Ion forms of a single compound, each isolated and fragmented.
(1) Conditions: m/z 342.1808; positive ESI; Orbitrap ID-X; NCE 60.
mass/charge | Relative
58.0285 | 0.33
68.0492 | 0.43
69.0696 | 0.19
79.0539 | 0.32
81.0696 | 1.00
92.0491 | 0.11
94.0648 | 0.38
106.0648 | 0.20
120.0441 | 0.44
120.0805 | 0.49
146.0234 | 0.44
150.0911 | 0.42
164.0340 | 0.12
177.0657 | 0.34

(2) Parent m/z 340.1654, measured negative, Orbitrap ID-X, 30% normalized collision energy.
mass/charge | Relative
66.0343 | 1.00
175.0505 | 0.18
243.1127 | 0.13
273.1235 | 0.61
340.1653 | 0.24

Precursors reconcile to 341.1735 from 342.1808 as [M+H]+; 341.1727 from 340.1654 as [M-H]-.
Formula	C19H23N3O3
Fragments	from the [M-H]- precursor, 273.1235 C15H17N2O3-, 243.1127 C14H15N2O2-, 175.0505 C9H7N2O2-, 66.0343 C4H4N-
Smiles	CNC(=O)c1cccc(NC(=O)CC2(n3cccc3)CCOCC2)c1
